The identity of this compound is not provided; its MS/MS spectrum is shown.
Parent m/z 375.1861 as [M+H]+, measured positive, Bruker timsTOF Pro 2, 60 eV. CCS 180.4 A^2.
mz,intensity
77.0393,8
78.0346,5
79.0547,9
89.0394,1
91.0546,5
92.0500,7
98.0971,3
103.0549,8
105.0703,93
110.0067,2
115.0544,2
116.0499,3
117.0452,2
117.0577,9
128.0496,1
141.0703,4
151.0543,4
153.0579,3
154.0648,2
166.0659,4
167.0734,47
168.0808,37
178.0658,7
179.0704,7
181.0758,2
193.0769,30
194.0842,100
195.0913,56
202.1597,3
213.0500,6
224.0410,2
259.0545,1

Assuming [M+H]+, what neutral mass results? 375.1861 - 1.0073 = 374.1788 Da.
Formula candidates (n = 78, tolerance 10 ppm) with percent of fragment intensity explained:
C27H22N2 +1.4 ppm, 96%
C24H23FN2O -1.7 ppm, 96%
C17H20F2N8 +2.5 ppm, 100%
C19H26N4O2S +3.1 ppm, 100%
C21H24F2N2O2 -4.7 ppm, 98%
Coverage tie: C19H26N4O2S and C17H20F2N8. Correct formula C19H26N4O2S, mass error +3.1 ppm, RDBE 9.
Given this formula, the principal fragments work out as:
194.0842 C13H10N2+, loss of C6H17N2O2S
193.0769 C13H9N2+, loss of C6H18N2O2S
168.0808 C12H10N+, loss of C7H17N3O2S
167.0734 C12H9N+, loss of C7H18N3O2S
117.0577 C8H7N+, loss of C11H20N3O2S
105.0703 C8H9+, loss of C11H18N4O2S
79.0547 C6H7+, loss of C13H20N4O2S
The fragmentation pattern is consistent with CC1CCCN(Cc2ccccc2CNc2ncccc2S(N)(=O)=O)C1, formula C19H26N4O2S.
Configuration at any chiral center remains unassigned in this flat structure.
